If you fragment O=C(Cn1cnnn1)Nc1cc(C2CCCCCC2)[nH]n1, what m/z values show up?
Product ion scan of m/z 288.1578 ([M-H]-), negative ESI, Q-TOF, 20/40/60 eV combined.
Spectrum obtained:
strong (>30%): 178.135 [C10H16N3-] 260.152 288.158 [C13H18N7O-]
medium (5-30%): 190.135 [C11H16N3-] 204.114 [C11H14N3O-] 233.141
weak (<5%): 81.009 121.065 218.130 [C12H16N3O-]
CCS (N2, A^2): 174.8
